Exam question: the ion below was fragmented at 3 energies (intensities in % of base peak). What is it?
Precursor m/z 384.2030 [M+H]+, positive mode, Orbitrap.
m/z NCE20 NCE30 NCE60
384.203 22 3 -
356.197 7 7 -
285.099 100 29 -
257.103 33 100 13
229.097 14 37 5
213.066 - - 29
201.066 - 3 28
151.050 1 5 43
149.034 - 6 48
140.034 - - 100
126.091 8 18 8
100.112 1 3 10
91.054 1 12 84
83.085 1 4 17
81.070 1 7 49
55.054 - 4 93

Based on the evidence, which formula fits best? C20H25N5O3. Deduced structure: CC1CCCN(C(=O)C(Cc2cn(-c3cncc(C(=O)O)c3)nn2)C2CC2)C1.
